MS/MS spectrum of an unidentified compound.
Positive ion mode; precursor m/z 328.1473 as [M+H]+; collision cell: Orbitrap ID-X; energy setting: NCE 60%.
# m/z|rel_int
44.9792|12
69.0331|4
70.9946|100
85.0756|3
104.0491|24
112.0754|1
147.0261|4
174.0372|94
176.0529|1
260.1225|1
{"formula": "C18H21N3OS", "smiles": "O=C(C1CC1)N1CCN(Cc2csc(-c3ccccc3)n2)CC1", "name": "1-cyclopropanecarbonyl-4-[(2-phenyl-1,3-thiazol-4-yl)methyl]piperazine"}
